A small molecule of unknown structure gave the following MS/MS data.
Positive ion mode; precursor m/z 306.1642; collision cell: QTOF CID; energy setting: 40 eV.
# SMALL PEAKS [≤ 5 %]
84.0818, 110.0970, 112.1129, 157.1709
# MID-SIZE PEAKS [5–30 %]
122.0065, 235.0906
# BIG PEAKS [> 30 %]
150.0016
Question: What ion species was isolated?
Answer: [M+H]+
Question: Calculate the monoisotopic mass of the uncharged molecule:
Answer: 305.1562
Question: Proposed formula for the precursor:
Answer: C16H24N3OS+
Question: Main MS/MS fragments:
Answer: 235.0906 C12H15N2OS+, 150.0016 C7H4NOS+, 122.0065 C6H4NS+
Question: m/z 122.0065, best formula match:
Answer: C6H4NS+
Question: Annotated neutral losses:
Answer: C4H9N (pyrrolidine) to 235.0906
Question: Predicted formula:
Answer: C16H23N3OS
Question: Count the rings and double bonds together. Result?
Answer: 7
Question: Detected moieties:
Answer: amide; tertiary amine; pyrrolidine; thiophene
Question: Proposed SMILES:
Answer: CCN(CCCN1CCCC1)C(=O)c1cc2[nH]ccc2s1
